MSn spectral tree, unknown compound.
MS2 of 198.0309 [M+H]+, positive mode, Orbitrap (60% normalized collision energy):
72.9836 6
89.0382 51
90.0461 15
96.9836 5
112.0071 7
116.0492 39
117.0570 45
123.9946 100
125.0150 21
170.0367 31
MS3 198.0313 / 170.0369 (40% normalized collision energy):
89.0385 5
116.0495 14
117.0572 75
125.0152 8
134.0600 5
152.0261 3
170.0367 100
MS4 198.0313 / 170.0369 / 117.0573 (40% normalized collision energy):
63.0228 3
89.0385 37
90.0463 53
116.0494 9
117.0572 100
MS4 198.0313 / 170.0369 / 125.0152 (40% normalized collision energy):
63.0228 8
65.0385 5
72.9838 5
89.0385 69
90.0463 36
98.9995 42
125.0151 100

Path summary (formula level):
C9H9ClNO2+, minus CO gives C8H9ClNO+, minus ClH2O gives C8H7N+
C9H9ClNO2+, minus CO gives C8H9ClNO+, minus CH3NO gives C7H6Cl+
Elemental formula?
C9H8ClNO2
Structure, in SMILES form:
O=C(O)c1cc(C2CC2)c(Cl)cn1
So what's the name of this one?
5-chloro-4-cyclopropylpyridine-2-carboxylic acid
